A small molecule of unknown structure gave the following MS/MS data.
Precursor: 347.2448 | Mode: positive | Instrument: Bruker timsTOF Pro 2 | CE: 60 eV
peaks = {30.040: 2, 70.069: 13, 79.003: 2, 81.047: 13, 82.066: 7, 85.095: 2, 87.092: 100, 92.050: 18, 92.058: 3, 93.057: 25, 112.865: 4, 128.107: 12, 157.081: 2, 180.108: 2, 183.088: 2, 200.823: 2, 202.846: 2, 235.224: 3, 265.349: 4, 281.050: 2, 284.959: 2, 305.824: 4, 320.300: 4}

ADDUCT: [M+H]+
FORMULA: C19H30N4O2
SMILES: C1CN(C(=O)NCc2ccc(C(=O)NC)cc2)CCN1C(C)(C)CC
